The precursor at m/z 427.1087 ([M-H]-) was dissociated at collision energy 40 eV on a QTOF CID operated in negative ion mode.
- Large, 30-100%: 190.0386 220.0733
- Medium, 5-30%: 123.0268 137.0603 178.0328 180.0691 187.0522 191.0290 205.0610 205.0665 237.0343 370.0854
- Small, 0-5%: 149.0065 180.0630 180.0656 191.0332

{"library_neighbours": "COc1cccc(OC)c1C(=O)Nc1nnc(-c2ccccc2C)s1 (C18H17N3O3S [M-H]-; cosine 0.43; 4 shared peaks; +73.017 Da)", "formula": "C20H20N4O5S", "precursor_ion": "C20H19N4O5S-", "fragments": "370.0854 C18H16N3O4S-; 191.0290 C9H7N2OS-; 190.0386 C9H6N2O3-; 187.0522 C10H7N2O2-; 123.0268 C7H7S-", "smiles": "CNC(=O)NC(=O)C(Sc1nnc(-c2cc(OC)cc(OC)c2)o1)c1ccccc1", "name": "1-(2-{[5-(3,5-dimethoxyphenyl)-1,3,4-oxadiazol-2-yl]sulfanyl}-2-phenylacetyl)-3-methylurea"}
